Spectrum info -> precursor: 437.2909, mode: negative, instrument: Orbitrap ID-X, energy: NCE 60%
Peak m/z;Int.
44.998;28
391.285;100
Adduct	[M+HCOO]-
Formula	C24H40O4
Precursor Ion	C25H41O6-
Neutral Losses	CH2O2 (formic acid from the adduct) to 391.285
Np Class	Terpenoids > Steroids
Smiles	CC(CCC(=O)O)C1CCC2C3C(O)CC4CC(O)CCC4(C)C3CCC12C
Reported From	Homo sapiens
